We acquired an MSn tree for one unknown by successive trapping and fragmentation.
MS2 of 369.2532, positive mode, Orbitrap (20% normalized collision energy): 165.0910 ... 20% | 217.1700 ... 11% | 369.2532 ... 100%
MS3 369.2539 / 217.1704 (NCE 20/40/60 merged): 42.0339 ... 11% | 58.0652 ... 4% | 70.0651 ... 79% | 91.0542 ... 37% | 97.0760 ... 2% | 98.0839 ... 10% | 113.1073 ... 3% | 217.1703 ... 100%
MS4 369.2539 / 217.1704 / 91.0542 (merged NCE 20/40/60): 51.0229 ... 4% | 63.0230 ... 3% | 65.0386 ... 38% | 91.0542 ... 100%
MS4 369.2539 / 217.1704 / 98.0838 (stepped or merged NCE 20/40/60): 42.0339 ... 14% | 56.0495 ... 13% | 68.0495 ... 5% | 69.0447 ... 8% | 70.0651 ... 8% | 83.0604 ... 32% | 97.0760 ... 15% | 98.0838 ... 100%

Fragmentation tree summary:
C23H33N2O2+, minus C9H12O2 gives C14H21N2+, minus C7H14N2 gives C7H7+
C23H33N2O2+, minus C9H12O2 gives C14H21N2+, minus C9H11 gives C5H10N2+
1. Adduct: [M+H]+
2. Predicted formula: C23H32N2O2
3. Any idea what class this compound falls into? Benzenoids > Benzene and substituted derivatives > Phenylpropylamines
4. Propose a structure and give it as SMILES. c1c(CCN2CCN(CCCc3ccccc3)CC2)ccc(OC)c1OC
5. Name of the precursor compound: Cutamesine
